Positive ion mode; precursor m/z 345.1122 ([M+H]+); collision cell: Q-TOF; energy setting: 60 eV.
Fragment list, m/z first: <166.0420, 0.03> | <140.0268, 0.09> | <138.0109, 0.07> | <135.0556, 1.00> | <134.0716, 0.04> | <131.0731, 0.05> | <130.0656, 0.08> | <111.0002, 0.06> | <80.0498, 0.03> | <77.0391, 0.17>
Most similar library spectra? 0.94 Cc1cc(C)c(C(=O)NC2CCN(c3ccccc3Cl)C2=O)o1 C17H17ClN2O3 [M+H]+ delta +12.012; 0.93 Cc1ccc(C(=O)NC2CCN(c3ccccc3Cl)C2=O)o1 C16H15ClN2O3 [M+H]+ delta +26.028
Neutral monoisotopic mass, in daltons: 344.1040
Molecular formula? C17H17ClN4O2
Note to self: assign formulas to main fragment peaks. 140.0268 C7H7ClN+; 138.0109 C7H5ClN+; 135.0556 C7H7N2O+; 130.0656 C9H8N+; 77.0391 C6H5+
Any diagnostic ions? 77.0391 = phenyl
Rings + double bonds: 11
Which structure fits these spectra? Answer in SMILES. O=C(NC1CCN(c2cccc(Cl)c2)C1=O)c1n[nH]c2c1CCC2
